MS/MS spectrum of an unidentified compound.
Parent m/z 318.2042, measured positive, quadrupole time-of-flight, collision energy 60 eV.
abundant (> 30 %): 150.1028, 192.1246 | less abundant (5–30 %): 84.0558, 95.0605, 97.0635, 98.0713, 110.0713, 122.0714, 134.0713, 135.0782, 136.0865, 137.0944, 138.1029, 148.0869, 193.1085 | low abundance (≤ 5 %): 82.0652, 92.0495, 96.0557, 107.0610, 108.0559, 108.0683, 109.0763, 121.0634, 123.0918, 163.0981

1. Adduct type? [M+H]+
2. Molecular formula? C15H23N7O
3. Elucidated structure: CC(Cn1ccnc1)NC(=O)N1CCCC(c2nncn2C)C1
